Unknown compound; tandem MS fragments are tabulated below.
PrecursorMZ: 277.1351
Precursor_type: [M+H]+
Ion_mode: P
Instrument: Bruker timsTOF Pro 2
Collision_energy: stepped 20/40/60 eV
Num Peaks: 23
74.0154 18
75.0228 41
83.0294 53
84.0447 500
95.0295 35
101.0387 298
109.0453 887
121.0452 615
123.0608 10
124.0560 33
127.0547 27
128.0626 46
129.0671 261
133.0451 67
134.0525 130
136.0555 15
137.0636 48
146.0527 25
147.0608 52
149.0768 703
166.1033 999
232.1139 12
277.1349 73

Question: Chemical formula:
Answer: C15H17FN2O2
Question: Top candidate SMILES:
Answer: O=C1CCC(C(=O)NCC2(c3ccc(F)cc3)CC2)N1
